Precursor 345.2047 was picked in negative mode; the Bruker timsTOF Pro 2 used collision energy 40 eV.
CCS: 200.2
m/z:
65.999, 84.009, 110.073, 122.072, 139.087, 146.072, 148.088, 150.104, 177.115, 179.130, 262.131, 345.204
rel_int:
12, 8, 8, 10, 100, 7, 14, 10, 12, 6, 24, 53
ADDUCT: [M-H]-
FORMULA: C17H26N6O2
SMILES: CCc1nc2n(n1)CC(NCC(=O)Nc1cc(C(C)(C)C)no1)CC2
